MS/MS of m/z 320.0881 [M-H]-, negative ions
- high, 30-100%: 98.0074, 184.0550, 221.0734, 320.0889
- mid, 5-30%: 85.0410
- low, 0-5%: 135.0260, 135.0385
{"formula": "C15H16FN3O2S", "rdbe": "9", "smiles": "Cc1ncc(C(=O)NCCNC(=O)Cc2ccc(F)cc2)s1", "name": "2-(4-fluorophenyl)-N-{2-[(2-methyl-1,3-thiazol-5-yl)formamido]ethyl}acetamide", "instrument": "Bruker timsTOF Pro 2", "collision_energy": "20 eV", "ccs": "175.1"}
